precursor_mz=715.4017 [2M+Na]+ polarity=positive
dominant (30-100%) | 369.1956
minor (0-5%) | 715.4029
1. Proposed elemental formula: C20H27FN2O2
2. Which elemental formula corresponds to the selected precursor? C40H54F2N4NaO4+
3. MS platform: Bruker timsTOF Pro 2
4. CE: 20 eV
5. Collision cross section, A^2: 265.8
